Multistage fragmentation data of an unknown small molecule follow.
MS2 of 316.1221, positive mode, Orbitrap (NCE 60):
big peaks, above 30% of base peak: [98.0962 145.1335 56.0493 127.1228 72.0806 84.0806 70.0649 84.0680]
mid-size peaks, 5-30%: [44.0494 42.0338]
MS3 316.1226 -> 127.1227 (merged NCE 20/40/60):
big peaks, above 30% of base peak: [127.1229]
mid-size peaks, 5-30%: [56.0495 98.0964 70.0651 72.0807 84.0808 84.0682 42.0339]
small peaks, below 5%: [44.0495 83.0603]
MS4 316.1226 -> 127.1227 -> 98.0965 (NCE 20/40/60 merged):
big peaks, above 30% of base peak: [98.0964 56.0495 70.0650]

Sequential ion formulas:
C14H20ClFN3O2+ -(C7H5ClFNO2)-> C7H15N2+ -(CH3N)-> C6H12N+
ADDUCT	[M+H]+
FORMULA	C14H19ClFN3O2
SMILES	CC(O)CN1CCN(C(=O)Nc2cc(F)cc(Cl)c2)CC1
